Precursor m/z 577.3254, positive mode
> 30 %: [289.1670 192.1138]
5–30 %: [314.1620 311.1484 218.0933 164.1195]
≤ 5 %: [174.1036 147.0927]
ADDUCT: [2M+H]+
NEUTRAL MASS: 288.1586
FORMULA: C15H20N4O2
SMILES: C=CC(C)NC(=O)NC1CCCN(c2cccnc2)C1=O
INSTRUMENT: Bruker timsTOF Pro 2
COLLISION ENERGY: 40 eV
CCS: 233.1
